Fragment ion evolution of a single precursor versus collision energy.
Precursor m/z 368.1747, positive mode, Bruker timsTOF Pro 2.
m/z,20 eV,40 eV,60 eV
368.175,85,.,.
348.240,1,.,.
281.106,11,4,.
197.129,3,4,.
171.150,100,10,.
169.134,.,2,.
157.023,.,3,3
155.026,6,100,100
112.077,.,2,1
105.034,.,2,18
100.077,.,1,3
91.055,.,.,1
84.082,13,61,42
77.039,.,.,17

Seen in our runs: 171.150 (C9H19N2O+) tops the low-energy scan, 155.026 (C8H8ClO+) tops the high-energy scan.
ADDUCT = [M+H]+
FRAGMENTS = 281.106 C14H18ClN2O2+; 171.150 C9H19N2O+; 155.026 C8H8ClO+; 105.034 C7H5O+; 84.082 C5H10N+; 77.039 C6H5+
FORMULA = C18H26ClN3O3
SMILES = COc1ccc(CNC(=O)N2CCCC2CN2CCOCC2)cc1Cl
